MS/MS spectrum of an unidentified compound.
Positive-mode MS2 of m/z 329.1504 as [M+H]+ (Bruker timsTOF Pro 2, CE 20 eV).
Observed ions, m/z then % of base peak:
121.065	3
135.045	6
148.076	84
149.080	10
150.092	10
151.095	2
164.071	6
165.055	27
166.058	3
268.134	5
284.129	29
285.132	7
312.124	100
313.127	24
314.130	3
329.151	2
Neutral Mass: 328.1423
Precursor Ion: C18H21N2O4+
Neutral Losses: H3N (ammonia) to 312.124, CH3NO (formamide (or NH3 + CO)) to 284.129
Formula: C18H20N2O4
Smiles: COc1ccc(C)cc1NC(=O)COc1cc(C)ccc1C(N)=O
